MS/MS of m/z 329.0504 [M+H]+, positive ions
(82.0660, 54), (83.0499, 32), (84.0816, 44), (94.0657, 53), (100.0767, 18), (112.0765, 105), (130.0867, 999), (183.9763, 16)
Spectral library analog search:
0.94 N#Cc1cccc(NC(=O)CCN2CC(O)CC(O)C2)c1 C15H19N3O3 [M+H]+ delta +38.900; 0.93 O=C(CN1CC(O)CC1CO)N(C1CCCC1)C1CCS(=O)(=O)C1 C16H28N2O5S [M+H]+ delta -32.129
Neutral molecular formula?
C13H17BrN2O3
Main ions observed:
130.0867 C6H12NO2+, 112.0765 C6H10NO+, 94.0657 C6H8N+, 84.0816 C5H10N+, 83.0499 C5H7O+, 82.0660 C5H8N+
2D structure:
O=C(CN1CC(O)CC1CO)Nc1ccc(Br)cc1
Known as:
N-(4-bromophenyl)-2-[(2S,4S)-4-hydroxy-2-(hydroxymethyl)pyrrolidin-1-yl]acetamide
Instrument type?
Bruker timsTOF Pro 2
Collision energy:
40 eV
CCS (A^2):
172.5
